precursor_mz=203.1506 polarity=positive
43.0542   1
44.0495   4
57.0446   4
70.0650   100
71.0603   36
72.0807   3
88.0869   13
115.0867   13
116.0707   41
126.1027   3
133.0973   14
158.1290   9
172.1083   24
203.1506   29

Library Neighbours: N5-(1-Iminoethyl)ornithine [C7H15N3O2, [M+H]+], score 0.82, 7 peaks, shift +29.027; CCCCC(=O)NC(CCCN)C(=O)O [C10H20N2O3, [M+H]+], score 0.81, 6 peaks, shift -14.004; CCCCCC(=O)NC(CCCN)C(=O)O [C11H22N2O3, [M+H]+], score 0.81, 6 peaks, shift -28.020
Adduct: [M+H]+
Neutral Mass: 202.1430
Formula: C8H18N4O2
Smiles: CN=C(NC)NCCCC(N)C(=O)O
Name: Symmetric dimethylarginine
Instrument: Orbitrap ID-X
Collision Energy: stepped or merged NCE 20/30/60
